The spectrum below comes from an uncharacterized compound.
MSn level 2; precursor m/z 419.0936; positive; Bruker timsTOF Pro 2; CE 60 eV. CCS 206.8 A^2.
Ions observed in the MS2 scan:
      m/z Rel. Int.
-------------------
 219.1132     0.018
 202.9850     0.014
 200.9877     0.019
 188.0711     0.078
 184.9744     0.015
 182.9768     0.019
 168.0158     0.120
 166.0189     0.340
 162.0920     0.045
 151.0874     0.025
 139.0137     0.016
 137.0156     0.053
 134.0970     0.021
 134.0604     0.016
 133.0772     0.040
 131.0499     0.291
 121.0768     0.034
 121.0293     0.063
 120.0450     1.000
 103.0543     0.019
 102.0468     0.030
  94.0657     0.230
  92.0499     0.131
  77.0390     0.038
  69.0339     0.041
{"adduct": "[M+H]+", "formula": "C21H20Cl2N2O3", "smiles": "CN(C(=O)c1ccc(NC(=O)C2CC2)cc1)C1c2cc(Cl)cc(Cl)c2CC1O", "name": "4-cyclopropaneamido-N-(4,6-dichloro-2-hydroxy-2,3-dihydro-1H-inden-1-yl)-N-methylbenzamide"}
